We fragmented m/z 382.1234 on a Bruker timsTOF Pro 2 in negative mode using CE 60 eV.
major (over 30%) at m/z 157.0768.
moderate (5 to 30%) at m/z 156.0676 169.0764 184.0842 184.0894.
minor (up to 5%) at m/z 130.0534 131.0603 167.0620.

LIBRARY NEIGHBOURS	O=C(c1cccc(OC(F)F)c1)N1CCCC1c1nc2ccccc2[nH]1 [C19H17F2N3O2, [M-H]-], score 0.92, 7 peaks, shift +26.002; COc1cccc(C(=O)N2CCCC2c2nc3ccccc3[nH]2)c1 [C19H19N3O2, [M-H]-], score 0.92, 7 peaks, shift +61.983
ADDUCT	[M-H]-
FORMULA	C20H21N3O3S
FRAGMENTS	184.0894 C11H10N3-; 169.0764 C11H9N2-; 157.0768 C10H9N2-
SMILES	CS(=O)(=O)Cc1cccc(C(=O)N2CCCC2c2nc3ccccc3[nH]2)c1
NAME	2-{1-[3-(methanesulfonylmethyl)benzoyl]pyrrolidin-2-yl}-1H-1,3-benzodiazole
